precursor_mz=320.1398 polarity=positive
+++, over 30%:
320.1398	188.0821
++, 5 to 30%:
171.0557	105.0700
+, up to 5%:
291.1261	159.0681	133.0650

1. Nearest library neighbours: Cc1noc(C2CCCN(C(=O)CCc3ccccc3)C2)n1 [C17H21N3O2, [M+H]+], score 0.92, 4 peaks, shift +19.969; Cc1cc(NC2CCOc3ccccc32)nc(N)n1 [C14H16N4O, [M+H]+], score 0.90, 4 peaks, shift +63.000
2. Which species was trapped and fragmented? [M+H]+
3. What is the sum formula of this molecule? C19H17N3O2
4. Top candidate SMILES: O=C(CCc1ccccc1)NN=Cc1ccc2cccc(O)c2n1
5. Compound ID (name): N'-((8-Hydroxy-2-quinolinyl)methylene)-3-phenylpropanohydrazide
6. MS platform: Orbitrap ID-X
7. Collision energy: NCE 20
